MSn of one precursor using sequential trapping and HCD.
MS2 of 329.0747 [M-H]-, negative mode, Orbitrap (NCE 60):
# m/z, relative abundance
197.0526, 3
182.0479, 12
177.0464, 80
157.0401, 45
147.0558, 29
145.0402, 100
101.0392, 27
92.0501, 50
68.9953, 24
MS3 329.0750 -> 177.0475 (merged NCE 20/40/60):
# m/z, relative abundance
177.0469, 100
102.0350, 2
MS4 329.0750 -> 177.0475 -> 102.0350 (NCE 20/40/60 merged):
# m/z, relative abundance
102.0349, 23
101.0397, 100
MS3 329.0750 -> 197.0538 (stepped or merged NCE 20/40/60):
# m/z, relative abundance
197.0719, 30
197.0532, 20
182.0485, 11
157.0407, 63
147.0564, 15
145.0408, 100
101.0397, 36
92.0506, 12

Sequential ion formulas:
C14H12F3N2O4- -(C5H6F2O3)-> C9H6FN2O- -(C2H2FNO)-> C7H4N-
{"formula": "C14H13F3N2O4", "smiles": "O=C(NCC(F)(F)F)c1ccccc1NC(=O)C1CC1C(=O)O"}
